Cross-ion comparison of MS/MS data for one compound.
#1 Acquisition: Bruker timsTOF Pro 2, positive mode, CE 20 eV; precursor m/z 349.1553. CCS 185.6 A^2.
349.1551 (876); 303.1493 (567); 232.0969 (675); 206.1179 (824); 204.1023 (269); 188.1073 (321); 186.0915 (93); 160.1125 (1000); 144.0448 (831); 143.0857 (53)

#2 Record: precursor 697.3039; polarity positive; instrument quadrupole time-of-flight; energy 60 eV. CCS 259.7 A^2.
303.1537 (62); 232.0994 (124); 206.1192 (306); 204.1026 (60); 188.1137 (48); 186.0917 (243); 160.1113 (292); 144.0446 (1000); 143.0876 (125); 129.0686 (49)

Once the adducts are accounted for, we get 348.1480 from 349.1553 as [M+H]+; 348.1483 from 697.3039 as [2M+H]+.
{"formula": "C21H20N2O3", "fragments": "from the [M+H]+ precursor, 303.1493 C20H19N2O+, 232.0969 C13H14NO3+, 206.1179 C12H16NO2+, 160.1125 C11H14N+, 144.0448 C9H6NO+", "smiles": "O=C(c1cc2ccccc2[nH]1)N1CCC(C(=O)O)(c2ccccc2)CC1"}
